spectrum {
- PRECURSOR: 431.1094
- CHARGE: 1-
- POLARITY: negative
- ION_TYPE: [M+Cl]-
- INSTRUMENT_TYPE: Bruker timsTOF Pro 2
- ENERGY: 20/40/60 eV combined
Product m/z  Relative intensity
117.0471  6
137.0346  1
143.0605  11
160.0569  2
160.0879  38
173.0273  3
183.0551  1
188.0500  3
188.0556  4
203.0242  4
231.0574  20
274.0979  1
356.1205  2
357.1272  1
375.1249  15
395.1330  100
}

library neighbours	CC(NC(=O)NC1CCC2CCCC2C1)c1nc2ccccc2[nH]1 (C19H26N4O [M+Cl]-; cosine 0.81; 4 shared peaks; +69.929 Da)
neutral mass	396.1398
formula	C21H18F2N4O2
precursor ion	C21H18ClF2N4O2-
rdbe	14
groups	amide; benzene ring; imidazole; aryl fluoride
smiles	CC(NC(=O)CCc1ncc(-c2c(F)cccc2F)o1)c1nc2ccccc2[nH]1
